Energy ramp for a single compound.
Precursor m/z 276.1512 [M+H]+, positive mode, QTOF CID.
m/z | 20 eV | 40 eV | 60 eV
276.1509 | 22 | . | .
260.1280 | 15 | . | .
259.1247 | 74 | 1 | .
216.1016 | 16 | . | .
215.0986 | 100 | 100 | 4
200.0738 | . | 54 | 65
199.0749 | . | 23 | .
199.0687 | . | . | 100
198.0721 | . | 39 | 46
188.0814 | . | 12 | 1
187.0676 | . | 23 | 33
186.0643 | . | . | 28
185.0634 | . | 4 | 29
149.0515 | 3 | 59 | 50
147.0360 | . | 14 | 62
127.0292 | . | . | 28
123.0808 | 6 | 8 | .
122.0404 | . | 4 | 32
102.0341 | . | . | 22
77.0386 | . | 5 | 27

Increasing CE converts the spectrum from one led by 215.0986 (C13H12FN2+) to one led by 199.0687 (C12H8FN2+).
Formula	C15H18FN3O
Smiles	N#Cc1c(F)cccc1N1CCCC(CC(N)=O)CC1
Name	2-[1-(2-cyano-3-fluorophenyl)azepan-4-yl]acetamide
